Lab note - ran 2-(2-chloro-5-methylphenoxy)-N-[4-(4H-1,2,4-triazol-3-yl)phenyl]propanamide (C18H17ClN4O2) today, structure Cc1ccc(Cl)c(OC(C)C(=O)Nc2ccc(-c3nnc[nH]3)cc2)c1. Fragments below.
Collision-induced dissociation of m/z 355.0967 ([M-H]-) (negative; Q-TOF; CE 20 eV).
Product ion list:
>30%: 213.0784 [C11H9N4O-]; 355.0970 [C18H16ClN4O2-]; 283.0763 [C15H12ClN4-]; 141.0112 [C7H6ClO-] | 5-30%: 160.0512; 169.0510 [C9H5N4-]
